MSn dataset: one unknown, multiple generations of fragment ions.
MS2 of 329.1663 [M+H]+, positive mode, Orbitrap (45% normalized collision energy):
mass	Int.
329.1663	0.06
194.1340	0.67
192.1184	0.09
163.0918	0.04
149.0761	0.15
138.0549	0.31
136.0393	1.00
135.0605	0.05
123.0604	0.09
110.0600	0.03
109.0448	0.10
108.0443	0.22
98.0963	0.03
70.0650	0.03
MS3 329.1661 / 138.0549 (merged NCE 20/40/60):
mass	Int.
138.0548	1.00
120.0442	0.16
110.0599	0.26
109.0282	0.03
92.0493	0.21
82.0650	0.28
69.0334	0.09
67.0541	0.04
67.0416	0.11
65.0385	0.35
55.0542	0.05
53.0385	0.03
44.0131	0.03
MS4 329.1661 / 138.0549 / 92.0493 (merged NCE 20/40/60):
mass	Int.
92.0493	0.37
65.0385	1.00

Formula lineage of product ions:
C19H22FN2O2+, minus C12H14FN gives C7H8NO2+, minus CH2O2 gives C6H6N+
- Suggest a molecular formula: C19H21FN2O2
- Putative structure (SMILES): C1CC(c2ccc(F)cc2)CCCN1C(=O)c1c[nH]c(=O)cc1C
